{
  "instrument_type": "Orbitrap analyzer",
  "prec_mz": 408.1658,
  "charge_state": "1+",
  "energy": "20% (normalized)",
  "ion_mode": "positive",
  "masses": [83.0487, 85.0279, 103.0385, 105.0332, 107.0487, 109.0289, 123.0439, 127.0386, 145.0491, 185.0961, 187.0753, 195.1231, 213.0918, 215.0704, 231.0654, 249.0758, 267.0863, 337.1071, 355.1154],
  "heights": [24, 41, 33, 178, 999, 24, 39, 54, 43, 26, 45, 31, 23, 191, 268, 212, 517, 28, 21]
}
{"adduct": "[M+NH4]+", "formula": "C20H22O8", "class": "Organooxygen compounds / Carbohydrates and carbohydrate conjugates", "groups": "ester; alcohol; glycoside; benzene ring", "name": "Populin", "smiles": "O=C(OCC1OC(Oc2ccccc2CO)C(O)C(O)C1O)c1ccccc1"}
